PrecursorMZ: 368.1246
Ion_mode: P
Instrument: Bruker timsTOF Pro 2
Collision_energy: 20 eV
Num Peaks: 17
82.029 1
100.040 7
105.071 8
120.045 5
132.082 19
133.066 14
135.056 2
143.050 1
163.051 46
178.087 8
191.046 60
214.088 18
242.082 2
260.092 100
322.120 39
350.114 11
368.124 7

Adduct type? [M+H]+
Deduce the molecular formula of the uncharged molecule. C19H17N3O5
Which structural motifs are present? carboxylic acid, amide, benzene ring, furan
Molecular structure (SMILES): O=C(O)C1Cc2ccccc2CN1C(=O)CCc1nc(-c2ccco2)no1
